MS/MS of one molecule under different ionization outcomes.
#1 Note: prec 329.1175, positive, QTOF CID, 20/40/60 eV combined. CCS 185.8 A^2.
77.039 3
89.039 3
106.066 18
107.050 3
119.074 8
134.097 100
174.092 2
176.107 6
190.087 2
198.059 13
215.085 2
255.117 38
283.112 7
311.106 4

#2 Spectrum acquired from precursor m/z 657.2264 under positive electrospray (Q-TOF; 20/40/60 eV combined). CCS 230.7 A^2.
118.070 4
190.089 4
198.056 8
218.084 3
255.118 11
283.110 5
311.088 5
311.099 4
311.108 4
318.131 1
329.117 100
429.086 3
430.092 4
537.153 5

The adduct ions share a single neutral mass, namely 328.1102 from 329.1175 as [M+H]+, 328.1096 from 657.2264 as [2M+H]+.
Top-ranked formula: C14H20N2O5S
Give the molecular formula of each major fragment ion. from the [2M+H]+ precursor, 329.117 C14H21N2O5S+; 283.110 C13H19N2O3S+
What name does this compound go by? 2-({[4-(ethylsulfamoyl)phenyl]methyl}carbamoyl)-2,2-dimethylacetic acid
Resolved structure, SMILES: CCNS(=O)(=O)c1ccc(CNC(=O)C(C)(C)C(=O)O)cc1
